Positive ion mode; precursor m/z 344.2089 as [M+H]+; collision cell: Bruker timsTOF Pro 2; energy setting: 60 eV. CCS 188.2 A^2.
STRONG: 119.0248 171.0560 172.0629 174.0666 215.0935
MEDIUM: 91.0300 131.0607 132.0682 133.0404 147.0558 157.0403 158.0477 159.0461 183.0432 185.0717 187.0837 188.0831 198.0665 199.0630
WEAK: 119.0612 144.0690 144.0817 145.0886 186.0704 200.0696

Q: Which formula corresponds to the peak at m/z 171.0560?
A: C10H7N2O+
Q: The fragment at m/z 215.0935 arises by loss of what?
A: C7H15NO
Q: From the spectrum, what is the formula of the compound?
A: C18H25N5O2
Q: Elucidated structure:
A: COCC1CCCN(C(=O)Nc2ccc(-n3nc(C)cc3C)nc2)C1
Q: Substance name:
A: N-[6-(3,5-dimethyl-1H-pyrazol-1-yl)pyridin-3-yl]-3-(methoxymethyl)piperidine-1-carboxamide
